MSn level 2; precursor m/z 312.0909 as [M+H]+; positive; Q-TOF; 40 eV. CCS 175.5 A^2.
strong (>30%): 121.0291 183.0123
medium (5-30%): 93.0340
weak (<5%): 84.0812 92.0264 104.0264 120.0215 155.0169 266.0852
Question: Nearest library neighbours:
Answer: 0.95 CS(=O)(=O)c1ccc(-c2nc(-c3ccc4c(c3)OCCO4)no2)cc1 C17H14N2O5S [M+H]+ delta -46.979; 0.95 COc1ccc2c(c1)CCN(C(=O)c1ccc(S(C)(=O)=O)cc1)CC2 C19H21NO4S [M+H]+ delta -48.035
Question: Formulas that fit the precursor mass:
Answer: C16H19Cl2NO (-2.4 ppm), C14H17NO5S (+2.8 ppm), C7H17F3N3O5P (-7.0 ppm); 52 CHNOPSFCl formulas within 10 ppm
Question: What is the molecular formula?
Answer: C14H17NO5S
Question: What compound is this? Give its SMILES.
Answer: CC1(C(=O)O)CCN(C(=O)c2ccc(S(C)(=O)=O)cc2)C1
Question: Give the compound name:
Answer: 1-(4-methanesulfonylbenzoyl)-3-methylpyrrolidine-3-carboxylic acid
